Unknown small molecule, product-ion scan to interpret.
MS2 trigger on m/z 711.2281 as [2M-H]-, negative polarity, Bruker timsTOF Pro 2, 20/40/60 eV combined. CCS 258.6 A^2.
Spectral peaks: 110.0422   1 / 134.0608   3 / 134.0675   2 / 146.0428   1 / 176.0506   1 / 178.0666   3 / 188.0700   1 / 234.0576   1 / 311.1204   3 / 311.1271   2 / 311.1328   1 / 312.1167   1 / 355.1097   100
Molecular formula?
C19H17FN2O4
Groups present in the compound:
carboxylic acid, amide, lactam, benzene ring, aryl fluoride
Give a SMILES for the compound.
CN(C(=O)c1ccc(C(=O)O)cc1)C1CCN(c2ccccc2F)C1=O
